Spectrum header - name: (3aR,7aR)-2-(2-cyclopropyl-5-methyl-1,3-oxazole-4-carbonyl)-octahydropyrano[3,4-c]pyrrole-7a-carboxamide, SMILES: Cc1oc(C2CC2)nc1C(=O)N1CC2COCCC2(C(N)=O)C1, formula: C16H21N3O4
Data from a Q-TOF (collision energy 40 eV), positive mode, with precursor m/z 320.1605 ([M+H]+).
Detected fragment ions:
strong (>30%): 150.0557 [C8H8NO2+]
medium (5-30%): 80.0504 [C5H6N+] 108.0445 [C6H6NO+] 122.0609 [C7H8NO+]
weak (<5%): 168.0665 [C8H10NO3+] 275.1397 [C15H19N2O3+]
